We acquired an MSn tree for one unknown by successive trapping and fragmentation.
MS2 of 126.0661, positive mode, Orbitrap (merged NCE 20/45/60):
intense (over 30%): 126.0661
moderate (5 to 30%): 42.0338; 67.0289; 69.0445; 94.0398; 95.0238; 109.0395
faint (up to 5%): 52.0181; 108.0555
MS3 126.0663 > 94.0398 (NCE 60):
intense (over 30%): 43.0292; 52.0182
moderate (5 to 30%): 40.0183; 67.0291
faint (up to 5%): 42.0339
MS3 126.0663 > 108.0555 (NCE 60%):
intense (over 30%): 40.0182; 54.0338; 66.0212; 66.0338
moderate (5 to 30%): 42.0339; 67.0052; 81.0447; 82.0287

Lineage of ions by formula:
C5H8N3O+ -(CH4O)-> C4H4N3+
C5H8N3O+ -(H2O)-> C5H6N3+
Ion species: [M+H]+. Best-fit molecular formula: C5H7N3O. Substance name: 2-methoxypyrimidin-4-amine. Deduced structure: COc1nccc(N)n1.
